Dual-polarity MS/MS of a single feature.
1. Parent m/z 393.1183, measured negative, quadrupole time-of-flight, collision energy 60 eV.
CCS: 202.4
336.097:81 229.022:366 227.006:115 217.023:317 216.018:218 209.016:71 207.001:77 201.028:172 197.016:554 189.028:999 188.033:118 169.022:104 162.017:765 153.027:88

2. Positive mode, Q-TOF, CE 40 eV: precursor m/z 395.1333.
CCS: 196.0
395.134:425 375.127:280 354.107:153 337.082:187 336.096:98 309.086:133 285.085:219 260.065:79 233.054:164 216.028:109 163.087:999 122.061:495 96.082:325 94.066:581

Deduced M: 394.1256 from 393.1183 as [M-H]-, 394.1260 from 395.1333 as [M+H]+.
Formula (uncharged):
C18H17F3N4O3
Label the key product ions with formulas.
from the [M+H]+ precursor, 375.127 C18H17F2N4O3+, 336.096 C16H13F3N3O2+, 233.054 C9H8F3N2O2+, 216.028 C9H5F3NO2+
Structural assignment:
n1cc(C(=O)Nc2cc(C(F)(F)F)cc3c2OCC(=O)N3)c(C(C)C)nc1C
